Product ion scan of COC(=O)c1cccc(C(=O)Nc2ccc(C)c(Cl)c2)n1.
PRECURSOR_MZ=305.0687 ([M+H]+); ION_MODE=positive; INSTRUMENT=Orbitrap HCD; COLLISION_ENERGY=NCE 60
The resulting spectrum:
**tall, > 30 %** 92.0490, 125.0148, 140.0339, 219.0318
**medium, 5–30 %** 65.0383, 89.0382, 121.0390, 287.0579
**short, ≤ 5 %** 185.0709
